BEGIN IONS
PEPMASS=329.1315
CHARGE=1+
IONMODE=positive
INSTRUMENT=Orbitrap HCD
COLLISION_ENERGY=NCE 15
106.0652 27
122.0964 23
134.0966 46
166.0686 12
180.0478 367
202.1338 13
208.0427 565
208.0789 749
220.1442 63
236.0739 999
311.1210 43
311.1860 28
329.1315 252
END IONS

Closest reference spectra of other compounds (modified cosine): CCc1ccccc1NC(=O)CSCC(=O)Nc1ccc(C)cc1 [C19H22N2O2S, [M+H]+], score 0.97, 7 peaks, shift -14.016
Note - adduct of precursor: [M+H]+
Best-fit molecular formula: C18H20N2O2S
Top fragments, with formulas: 236.0739 C12H14NO2S+; 208.0789 C11H14NOS+; 208.0427 C10H10NO2S+
Suggested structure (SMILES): Cc1ccc(NC(=O)CSCC(=O)Nc2ccccc2)c(C)c1
